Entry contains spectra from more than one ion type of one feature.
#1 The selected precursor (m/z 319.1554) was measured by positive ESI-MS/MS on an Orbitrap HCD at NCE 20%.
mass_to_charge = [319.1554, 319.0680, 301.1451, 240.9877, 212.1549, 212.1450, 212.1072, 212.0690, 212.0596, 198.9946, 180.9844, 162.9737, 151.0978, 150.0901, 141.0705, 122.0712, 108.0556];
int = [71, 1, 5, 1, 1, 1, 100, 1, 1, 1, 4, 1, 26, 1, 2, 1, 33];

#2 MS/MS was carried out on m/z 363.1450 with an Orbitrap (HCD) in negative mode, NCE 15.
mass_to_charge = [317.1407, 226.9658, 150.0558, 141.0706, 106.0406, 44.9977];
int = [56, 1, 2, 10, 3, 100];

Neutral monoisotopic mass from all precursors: 318.1481 from 319.1554 as [M+H]+, 318.1468 from 363.1450 as [M+HCOO]-.
Molecular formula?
C19H18N4O
Which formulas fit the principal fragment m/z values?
from the [M+HCOO]- precursor, 317.1407 C19H17N4O-; 141.0706 C11H9-
Output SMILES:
O=C(Cc1cccc2ccccc12)NCCn1ccn2nccc12
